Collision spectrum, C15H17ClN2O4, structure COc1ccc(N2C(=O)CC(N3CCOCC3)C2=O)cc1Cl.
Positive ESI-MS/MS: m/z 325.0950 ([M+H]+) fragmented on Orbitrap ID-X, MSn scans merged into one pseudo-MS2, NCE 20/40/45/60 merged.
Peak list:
BIG PEAKS: 114.0911 325.0952. MID-SIZE PEAKS: 70.0649 98.0598 126.0546 140.0704 156.0207 297.1003.
